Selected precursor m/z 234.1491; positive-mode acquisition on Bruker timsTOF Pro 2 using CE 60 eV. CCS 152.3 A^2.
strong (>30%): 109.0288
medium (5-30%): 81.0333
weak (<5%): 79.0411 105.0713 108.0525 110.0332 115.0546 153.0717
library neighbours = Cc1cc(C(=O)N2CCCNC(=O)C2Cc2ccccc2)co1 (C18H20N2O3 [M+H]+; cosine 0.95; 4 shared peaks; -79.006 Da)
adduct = [M+H-CH3OH]+
candidate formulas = C15H23NO3 (+0.9 ppm), C9H24N5O2P (+4.8 ppm), C13H20FN5 (-8.4 ppm); 8 CHNOPSFCl formulas within 10 ppm
formula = C15H23NO3
fragments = 109.0288 C6H5O2+, 81.0333 C5H5O+
groups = amide, methoxy, furan
smiles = COCCN(C(=O)c1occc1C)C1CCC(C)C1
